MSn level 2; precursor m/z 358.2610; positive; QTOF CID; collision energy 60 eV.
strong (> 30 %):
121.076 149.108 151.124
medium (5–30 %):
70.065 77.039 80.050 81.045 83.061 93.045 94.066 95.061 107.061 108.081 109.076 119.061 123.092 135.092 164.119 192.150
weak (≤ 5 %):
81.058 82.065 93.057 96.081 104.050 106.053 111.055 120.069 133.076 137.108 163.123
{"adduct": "[M+H]+", "neutral_mass": "357.2529", "precursor_ion": "C20H32N5O+", "fragments": "151.124 C9H15N2+; 149.108 C9H13N2+; 135.092 C8H11N2+; 121.076 C7H9N2+; 94.066 C6H8N+", "formula": "C20H31N5O", "rdbe": "8", "groups": "tertiary amine; piperidine; pyrazole", "smiles": "CCn1nccc1C1CCN(CC2CCCOC2c2cnn(C)c2)CC1"}
